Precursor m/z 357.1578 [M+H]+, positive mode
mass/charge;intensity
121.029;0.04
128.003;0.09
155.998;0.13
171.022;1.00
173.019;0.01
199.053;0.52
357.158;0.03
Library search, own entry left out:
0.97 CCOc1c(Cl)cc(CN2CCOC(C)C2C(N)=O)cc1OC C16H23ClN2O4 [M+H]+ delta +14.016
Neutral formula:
C17H25ClN2O4
How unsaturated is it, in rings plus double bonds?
6
Give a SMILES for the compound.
CCOc1c(Cl)cc(CN2CCCC2(COC)C(N)=O)cc1OC
Instrument:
Bruker timsTOF Pro 2
CE:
stepped 20/40/60 eV
CCS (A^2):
186.9
